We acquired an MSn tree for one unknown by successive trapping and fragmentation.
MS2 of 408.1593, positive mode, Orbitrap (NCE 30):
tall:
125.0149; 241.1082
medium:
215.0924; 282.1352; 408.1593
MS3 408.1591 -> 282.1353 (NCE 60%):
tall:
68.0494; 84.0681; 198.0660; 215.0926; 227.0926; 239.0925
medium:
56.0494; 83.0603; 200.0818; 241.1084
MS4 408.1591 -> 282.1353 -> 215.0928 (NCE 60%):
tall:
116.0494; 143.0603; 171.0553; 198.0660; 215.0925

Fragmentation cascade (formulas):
C22H23ClN5O+ -(C7H7Cl)-> C15H16N5O+ -(C4H5N)-> C11H11N4O+
ADDUCT: [M+H]+
FORMULA: C22H22ClN5O
SMILES: Cc1cc(C)c2c(n1)oc1c(N3CCN(Cc4ccc(Cl)cc4)CC3)ncnc12
